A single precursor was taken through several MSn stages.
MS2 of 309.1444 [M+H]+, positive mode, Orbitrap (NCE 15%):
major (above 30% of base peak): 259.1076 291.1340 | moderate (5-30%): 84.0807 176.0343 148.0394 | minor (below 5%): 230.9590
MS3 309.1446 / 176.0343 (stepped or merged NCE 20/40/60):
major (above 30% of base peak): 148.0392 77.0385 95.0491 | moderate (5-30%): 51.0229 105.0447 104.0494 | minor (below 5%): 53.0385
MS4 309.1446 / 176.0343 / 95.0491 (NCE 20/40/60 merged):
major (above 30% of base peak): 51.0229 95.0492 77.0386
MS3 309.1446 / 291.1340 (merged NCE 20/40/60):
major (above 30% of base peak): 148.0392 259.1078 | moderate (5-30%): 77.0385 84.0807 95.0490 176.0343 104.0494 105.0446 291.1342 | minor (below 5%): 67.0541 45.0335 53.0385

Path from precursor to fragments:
C15H21N2O5+, minus C6H15NO2 gives C9H6NO3+
C15H21N2O5+, minus H2O gives C15H19N2O4+
State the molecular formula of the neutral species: C15H20N2O5
Output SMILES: C(NC(=O)Cn1c(=O)oc2ccccc21)C(C)(O)CCOC
